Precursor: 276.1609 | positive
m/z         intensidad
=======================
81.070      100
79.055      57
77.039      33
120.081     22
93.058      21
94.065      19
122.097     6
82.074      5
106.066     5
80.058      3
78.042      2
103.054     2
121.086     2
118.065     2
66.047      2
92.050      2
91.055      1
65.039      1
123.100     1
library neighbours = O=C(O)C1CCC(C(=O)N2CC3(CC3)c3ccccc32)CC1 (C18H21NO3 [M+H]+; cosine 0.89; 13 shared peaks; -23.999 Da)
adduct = [M+H]+
candidate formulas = C9H21N7OS (+2.9 ppm), C16H21NO3 (+5.4 ppm), C14H23F2NS (+6.2 ppm), C13H25NO3S (-6.9 ppm); 9 CHNOPSFCl formulas within 10 ppm
formula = C16H21NO3
diagnostic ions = 77.039 = phenyl
groups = carboxylic acid, amide, benzene ring
smiles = C1CC(C(=O)O)CCC1C(=O)N(CC)c1ccccc1
instrument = Bruker timsTOF Pro 2
collision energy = 60 eV
ccs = 166.1
